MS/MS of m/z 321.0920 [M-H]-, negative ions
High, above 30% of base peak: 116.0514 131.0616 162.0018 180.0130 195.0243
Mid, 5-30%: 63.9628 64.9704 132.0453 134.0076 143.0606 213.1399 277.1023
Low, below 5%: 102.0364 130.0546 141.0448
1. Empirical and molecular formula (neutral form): C15H18N2O4S
2. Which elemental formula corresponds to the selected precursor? C15H17N2O4S-
3. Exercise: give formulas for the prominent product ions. 277.1023 C14H17N2O2S-, 195.0243 C8H7N2O2S-, 180.0130 C8H6NO2S-, 162.0018 C8H4NOS-, 134.0076 C7H4NS-, 116.0514 C8H6N-, 64.9704 HO2S-, 63.9628 O2S-
4. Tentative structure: Cc1ccc(C#N)cc1S(=O)(=O)N1CCCC1CCC(=O)O
5. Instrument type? Bruker timsTOF Pro 2
6. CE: 40 eV
7. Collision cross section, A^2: 174.4
